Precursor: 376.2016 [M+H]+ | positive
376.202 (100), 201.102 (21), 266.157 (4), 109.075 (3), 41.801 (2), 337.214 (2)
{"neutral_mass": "375.1947", "formula": "C23H25N3O2", "precursor_ion": "C23H26N3O2+", "smiles": "Cc1ccc(-c2nc(C)cc(OCC(=O)Nc3c(C)cc(C)cc3C)n2)cc1", "instrument": "Orbitrap ID-X", "collision_energy": "NCE 20%"}
